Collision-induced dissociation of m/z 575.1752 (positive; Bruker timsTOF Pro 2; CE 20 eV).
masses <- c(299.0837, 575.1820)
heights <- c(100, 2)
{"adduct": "[2M+Na]+", "formula": "C14H16N2O2S", "precursor_ion": "C28H32N4NaO4S2+"}
